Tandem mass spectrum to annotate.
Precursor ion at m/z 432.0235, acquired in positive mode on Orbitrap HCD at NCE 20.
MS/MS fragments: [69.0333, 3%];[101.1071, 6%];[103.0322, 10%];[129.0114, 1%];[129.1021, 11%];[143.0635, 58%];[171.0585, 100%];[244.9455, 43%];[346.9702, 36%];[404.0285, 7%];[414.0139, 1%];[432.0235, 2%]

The [M+H]+ assignment implies a neutral mass of 432.0235 - 1.0073 = 431.0162 Da.
The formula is C15H18IN3O2S (-0.5 ppm, RDBE 8).
Explained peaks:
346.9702 C11H12IN2OS+, loss of C4H7NO
244.9455 C8H6IO+, loss of C7H13N3OS
171.0585 C7H11N2OS+, loss of C8H8INO
143.0635 C6H11N2S+, loss of C9H8INO2
129.1021 C6H13N2O+, loss of C9H6INOS
The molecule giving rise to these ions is CCC1C(=O)NCCN1C(=S)NC(=O)c1ccc(C)c(I)c1 (C15H18IN3O2S).
